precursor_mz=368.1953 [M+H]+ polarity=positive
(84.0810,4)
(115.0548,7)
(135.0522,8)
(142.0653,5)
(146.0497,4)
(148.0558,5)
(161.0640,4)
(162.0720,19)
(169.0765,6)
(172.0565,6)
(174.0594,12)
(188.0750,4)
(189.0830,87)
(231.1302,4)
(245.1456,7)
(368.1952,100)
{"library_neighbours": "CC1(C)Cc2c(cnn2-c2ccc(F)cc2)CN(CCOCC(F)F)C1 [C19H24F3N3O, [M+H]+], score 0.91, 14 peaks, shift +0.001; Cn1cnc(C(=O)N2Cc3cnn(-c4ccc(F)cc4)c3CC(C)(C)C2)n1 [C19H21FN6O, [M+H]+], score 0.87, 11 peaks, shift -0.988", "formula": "C19H24F3N3O", "fragments": "188.0750 C8H10F2N2O+; 169.0765 C11H9N2+; 162.0720 C7H10F2NO+; 84.0810 C5H10N+", "name": "5-[2-(2,2-difluoroethoxy)ethyl]-1-(2-fluorophenyl)-7,7-dimethyl-1H,4H,5H,6H,7H,8H-pyrazolo[4,3-c]azepine", "smiles": "CC1(C)Cc2c(cnn2-c2ccccc2F)CN(CCOCC(F)F)C1", "instrument": "Bruker timsTOF Pro 2", "collision_energy": "20/40/60 eV combined", "ccs": "181.6"}
